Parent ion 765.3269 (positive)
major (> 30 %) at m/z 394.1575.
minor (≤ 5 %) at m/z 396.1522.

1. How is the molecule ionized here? [2M+Na]+
2. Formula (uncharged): C17H26FN3O3S
3. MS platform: Bruker timsTOF Pro 2
4. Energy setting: 20 eV
5. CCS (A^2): 261.6
